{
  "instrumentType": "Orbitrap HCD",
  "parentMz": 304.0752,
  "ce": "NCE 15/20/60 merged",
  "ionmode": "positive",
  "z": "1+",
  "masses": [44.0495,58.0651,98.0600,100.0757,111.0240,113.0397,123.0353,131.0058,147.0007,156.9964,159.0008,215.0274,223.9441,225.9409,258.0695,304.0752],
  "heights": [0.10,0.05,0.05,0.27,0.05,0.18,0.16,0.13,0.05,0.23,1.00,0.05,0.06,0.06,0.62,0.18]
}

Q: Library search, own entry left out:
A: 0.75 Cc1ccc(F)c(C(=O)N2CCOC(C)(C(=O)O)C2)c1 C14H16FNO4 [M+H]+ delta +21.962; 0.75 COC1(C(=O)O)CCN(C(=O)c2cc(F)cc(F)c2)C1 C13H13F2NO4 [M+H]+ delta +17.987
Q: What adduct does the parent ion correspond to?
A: [M+H]+
Q: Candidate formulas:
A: C8H12F3N3O6 (+0.3 ppm), C13H15ClFNO4 (+1.8 ppm), C9H16F3N3OS2 (-2.5 ppm); 29 CHNOPSFCl formulas within 5 ppm
Q: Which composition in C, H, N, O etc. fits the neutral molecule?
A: C13H15ClFNO4
Q: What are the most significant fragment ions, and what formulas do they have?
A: 258.0695 C12H14ClFNO2+, 159.0008 C7H5ClFO+, 131.0058 C6H5ClF+, 113.0397 C6H6FO+, 100.0757 C5H10NO+
Q: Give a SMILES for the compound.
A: CN(CCCC(=O)O)C(=O)COc1ccc(F)cc1Cl
